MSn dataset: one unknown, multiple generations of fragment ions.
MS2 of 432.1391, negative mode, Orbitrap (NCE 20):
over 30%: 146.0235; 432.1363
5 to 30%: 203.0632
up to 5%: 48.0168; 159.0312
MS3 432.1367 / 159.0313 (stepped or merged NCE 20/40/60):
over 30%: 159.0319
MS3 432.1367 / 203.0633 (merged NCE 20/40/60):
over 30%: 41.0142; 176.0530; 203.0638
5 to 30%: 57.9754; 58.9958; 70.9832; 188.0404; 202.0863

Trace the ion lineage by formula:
C24H22N3O3S-, minus C15H17N2OS gives C9H5NO2-
C24H22N3O3S-, minus C13H11NO3 gives C11H11N2S-
Which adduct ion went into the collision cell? [M-H]-. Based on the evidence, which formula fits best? C24H23N3O3S. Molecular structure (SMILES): c12ccccc1C(=O)N(C(C(=O)Nc1nc(-c3ccc(C)cc3)c(C)s1)C(C)C)C2=O.
